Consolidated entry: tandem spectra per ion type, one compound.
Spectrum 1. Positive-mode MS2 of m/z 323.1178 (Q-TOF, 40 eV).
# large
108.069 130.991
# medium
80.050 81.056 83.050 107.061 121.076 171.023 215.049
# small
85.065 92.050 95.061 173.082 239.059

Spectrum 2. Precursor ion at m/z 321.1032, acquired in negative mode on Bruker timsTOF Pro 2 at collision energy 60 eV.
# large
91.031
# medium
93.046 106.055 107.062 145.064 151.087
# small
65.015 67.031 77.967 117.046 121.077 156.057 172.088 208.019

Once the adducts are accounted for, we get 322.1105 from 323.1178 as [M+H]+; 322.1105 from 321.1032 as [M-H]-.
Formula	C14H18N4O3S
Fragments	from the [M+H]+ precursor, 215.049 C8H11N2O3S+, 130.991 C3H3N2O2S+, 108.069 C6H8N2+, 107.061 C6H7N2+, 80.050 C5H6N+
Smiles	Cc1cccc(NS(=O)(=O)c2cnn(C3CCOCC3)c2)n1
